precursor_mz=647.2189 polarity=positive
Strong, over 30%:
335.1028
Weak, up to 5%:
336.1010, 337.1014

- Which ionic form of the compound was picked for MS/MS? [2M+Na]+
- Predicted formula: C14H20N2O4S
- MS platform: Bruker timsTOF Pro 2
- Energy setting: 60 eV
- CCS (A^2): 225.1
